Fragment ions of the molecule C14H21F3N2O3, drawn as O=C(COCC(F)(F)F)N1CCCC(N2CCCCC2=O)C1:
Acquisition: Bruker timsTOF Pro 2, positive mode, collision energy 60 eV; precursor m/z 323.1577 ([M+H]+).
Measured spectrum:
#mass|Rel. Int.|assignment
67.0551|4.8|C5H7+
68.0502|4.2|C4H6N+
81.0576|3.7|C5H7N+
82.0658|14.9|C5H8N+
83.0106|13.6|C2H2F3+
84.0813|100.0|C5H10N+
96.0812|23.7|C6H10N+
100.0760|19.4|C5H10NO+
110.0969|4.5|C7H12N+
113.0212|87.9|C3H4F3O+
124.0766|6.1|
138.0921|3.9|
Collision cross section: 167.1
